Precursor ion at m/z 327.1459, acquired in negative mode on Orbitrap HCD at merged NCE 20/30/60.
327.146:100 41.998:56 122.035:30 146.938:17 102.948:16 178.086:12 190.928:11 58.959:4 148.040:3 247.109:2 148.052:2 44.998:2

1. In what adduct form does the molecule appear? [M-H]-
2. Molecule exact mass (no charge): 328.1535
3. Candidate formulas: C17H20N4O3 (-1.1 ppm), C12H20F4N4O2 (+2.9 ppm), C17H23ClF2N2 (+4.2 ppm), C14H21FN4O4 (-4.6 ppm); 23 CHNOPSFCl formulas within 5 ppm
4. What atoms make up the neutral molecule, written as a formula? C17H20N4O3
5. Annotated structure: C(CNC(=O)c1ccc(OC(C)C)cc1)NC(=O)c1cnccn1
